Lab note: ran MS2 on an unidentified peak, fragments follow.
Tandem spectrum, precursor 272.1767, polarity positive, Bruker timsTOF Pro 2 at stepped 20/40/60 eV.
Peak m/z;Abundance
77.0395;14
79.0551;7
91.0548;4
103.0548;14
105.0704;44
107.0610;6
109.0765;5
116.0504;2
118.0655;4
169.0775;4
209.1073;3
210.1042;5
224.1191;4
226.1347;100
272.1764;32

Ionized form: [M+H]+
Substructure-indicative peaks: 91.0548 = benzyl/tropylium; 77.0395 = phenyl
Molecular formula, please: C16H21N3O
What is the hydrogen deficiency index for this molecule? 8
Substructures: benzene ring
Best-matching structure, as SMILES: CCOCc1ccccc1CNc1cc(C)c(C)nn1
